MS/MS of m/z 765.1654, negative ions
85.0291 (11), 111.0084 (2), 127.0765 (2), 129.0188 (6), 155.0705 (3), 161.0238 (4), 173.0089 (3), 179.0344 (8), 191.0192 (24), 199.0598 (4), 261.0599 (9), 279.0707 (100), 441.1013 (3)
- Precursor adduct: [M-H]-
- What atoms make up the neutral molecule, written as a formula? C37H34O18
- What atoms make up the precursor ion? C37H33O18-
- Compound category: Organic acids and derivatives > Carboxylic acids and derivatives > Hexacarboxylic acids and derivatives
- Which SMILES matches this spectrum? CC(C)C(=O)OC(C(=O)O)C(OC(=O)C=Cc1ccc(O)c(O)c1)C(OC(=O)C=Cc1ccc(O)c(O)c1)C(OC(=O)C=Cc1ccc(O)c(O)c1)C(=O)O
- Instrument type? Orbitrap ID-X
- Collision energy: NCE 30%
